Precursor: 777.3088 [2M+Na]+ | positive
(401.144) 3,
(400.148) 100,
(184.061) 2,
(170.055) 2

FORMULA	C19H19N7O2
INSTRUMENT	Bruker timsTOF Pro 2
COLLISION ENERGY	60 eV
CCS	277.4
